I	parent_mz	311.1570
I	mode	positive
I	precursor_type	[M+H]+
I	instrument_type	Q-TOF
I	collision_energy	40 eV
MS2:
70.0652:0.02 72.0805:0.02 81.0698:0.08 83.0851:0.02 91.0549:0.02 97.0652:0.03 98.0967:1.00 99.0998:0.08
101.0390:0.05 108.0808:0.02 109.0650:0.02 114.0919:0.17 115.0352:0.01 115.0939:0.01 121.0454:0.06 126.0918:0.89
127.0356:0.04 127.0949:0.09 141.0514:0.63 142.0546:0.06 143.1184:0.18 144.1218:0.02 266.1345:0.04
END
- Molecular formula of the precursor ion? C16H21F2N2O2+
- Peak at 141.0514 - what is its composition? C8H7F2+
- Elemental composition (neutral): C16H20F2N2O2
- Rings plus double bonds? 7
- Which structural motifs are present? amide; benzene ring; piperidine; aryl fluoride
- Can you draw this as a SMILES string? CC1CCC(C(N)=O)CN1C(=O)CCc1cccc(F)c1F
